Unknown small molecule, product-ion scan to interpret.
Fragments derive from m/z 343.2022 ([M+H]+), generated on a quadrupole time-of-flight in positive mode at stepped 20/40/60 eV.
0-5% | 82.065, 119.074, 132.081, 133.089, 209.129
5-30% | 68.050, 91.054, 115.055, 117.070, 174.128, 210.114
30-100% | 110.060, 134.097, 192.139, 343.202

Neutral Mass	342.1943
Precursor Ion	C20H27N2O3+
Fragments	192.139 C12H18NO+, 134.097 C9H12N+, 117.070 C9H9+, 110.060 C6H8NO+, 68.050 C4H6N+
Diagnostic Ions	91.054 = benzyl/tropylium
Formula	C20H26N2O3
Rdbe	9
Groups	amide; benzene ring; morpholine
Smiles	Cc1noc(C)c1CCC(=O)N1C(C)COC(c2ccccc2)C1C
Name	3-(3,5-dimethyl-1,2-oxazol-4-yl)-1-(3,5-dimethyl-2-phenylmorpholin-4-yl)propan-1-one
